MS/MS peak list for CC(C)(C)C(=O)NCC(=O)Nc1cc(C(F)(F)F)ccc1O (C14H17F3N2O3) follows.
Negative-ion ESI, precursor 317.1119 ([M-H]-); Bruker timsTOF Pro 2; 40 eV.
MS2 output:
116.014 (45), 136.020 (35), 156.027 (999), 166.011 (62), 176.033 (924), 186.017 (143)
